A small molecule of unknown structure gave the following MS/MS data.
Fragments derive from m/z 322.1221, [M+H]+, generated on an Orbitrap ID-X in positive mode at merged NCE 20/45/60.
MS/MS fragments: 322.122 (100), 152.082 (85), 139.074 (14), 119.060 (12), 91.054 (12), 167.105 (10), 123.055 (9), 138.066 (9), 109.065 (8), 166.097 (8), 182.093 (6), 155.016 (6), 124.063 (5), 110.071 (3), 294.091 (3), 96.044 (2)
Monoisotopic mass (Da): 321.1147. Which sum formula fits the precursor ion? C15H20N3O3S+. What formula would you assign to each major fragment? 167.105 C8H13N3O+, 152.082 C7H10N3O+, 139.074 C6H9N3O+, 119.060 C7H7N2+, 91.054 C7H7+. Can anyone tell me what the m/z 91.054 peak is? C7H7+. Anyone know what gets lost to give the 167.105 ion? C7H7O2S. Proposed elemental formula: C15H19N3O3S. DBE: 8. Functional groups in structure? methoxy, aniline nitrogen, sulfonamide, benzene ring, pyrimidine. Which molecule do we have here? N-ethyl-N-(4-methoxy-6-methylpyrimidin-2-yl)-4-methylbenzenesulfonamide. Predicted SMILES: O=S(=O)(c1ccc(C)cc1)N(CC)c1nc(C)cc(OC)n1.
